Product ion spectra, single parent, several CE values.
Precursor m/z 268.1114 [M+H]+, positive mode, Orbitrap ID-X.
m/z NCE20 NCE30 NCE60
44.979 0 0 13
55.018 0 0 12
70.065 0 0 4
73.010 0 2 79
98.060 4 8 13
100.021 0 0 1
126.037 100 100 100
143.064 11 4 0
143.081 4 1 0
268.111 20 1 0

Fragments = 143.064 C6H11N2S+; 126.037 C6H8NS+; 98.060 C5H8NO+; 55.018 C3H3O+
Formula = C12H17N3O2S
Smiles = Cc1cnc(C(C)NC(=O)C2CCCC(=O)N2)s1
